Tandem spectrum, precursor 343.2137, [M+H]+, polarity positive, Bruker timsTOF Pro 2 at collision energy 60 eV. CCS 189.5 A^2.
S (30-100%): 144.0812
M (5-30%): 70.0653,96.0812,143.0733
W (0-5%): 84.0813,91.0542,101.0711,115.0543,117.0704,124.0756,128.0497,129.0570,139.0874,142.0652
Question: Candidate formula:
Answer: C19H26N4O2
Question: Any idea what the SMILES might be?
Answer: CNC(=O)CN1CCC(NC(=O)Cc2c[nH]c3cc(C)ccc23)CC1
